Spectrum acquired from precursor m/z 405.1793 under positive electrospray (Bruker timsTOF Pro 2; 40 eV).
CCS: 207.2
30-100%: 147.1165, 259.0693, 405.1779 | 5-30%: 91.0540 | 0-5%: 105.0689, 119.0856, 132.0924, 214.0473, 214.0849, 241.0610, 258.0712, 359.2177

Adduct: [M+Na]+
Formula: C22H26N2O4
Smiles: CCCc1ccc(C(C)N(CC(N)=O)C(=O)c2ccc3c(c2)OCCO3)cc1
